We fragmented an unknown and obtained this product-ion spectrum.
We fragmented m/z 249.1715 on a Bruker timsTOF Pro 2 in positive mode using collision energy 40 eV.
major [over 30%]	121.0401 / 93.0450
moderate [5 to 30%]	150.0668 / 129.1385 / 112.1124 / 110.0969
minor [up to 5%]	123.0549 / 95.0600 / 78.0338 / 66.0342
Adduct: [M+H]+. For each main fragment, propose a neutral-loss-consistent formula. 150.0668 C7H8N3O+, 129.1385 C7H17N2+, 121.0401 C6H5N2O+, 112.1124 C7H14N+, 110.0969 C7H12N+, 93.0450 C5H5N2+, 78.0338 C5H4N+. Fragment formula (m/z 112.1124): C7H14N+. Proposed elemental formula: C13H20N4O. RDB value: 6. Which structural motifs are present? amide; tertiary amine; pyridine; piperidine. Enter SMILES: CN1CCCC(CNC(=O)c2cnccc2N)C1. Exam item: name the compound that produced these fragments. 4-amino-N-[(1-methylpiperidin-3-yl)methyl]pyridine-3-carboxamide.
